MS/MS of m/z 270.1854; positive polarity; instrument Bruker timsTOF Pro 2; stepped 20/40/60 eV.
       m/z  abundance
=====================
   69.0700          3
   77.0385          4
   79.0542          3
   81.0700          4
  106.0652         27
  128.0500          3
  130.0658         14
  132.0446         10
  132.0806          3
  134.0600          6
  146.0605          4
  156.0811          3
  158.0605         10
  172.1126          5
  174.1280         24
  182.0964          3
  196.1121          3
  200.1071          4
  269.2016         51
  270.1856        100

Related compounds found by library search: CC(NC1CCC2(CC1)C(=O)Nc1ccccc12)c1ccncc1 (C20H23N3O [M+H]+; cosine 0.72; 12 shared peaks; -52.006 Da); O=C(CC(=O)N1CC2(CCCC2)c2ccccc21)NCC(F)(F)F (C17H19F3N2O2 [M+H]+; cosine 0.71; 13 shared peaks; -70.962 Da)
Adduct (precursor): [M+H-NH3]+
Candidate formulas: C18H26N2O (+0.6 ppm), C13H26F4N2 (+5.1 ppm), C17H31ClO (-5.8 ppm), C11H23FN8 (+5.9 ppm); 7 CHNOPSFCl formulas within 10 ppm
Suggest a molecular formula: C18H26N2O
Which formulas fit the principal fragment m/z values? 174.1280 C12H16N+, 158.0605 C10H8NO+, 132.0446 C8H6NO+, 130.0658 C9H8N+, 106.0652 C7H8N+
Any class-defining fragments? 77.0385 = phenyl
Assigned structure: CC(C)(N)CCC(=O)N1CC2(CCCC2)c2ccccc21
